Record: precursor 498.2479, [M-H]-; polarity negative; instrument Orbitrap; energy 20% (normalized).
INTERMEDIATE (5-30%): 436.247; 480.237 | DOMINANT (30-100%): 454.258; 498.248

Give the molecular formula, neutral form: C28H37NO7. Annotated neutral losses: H2O (water) to 480.237, CO2 (carbon dioxide) to 454.258. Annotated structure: CC(C)=CCCC(C)=CCCC(C)=CCc1c(O)cc2c(c1O)CN(C(CCC(=O)O)C(=O)O)C2=O.
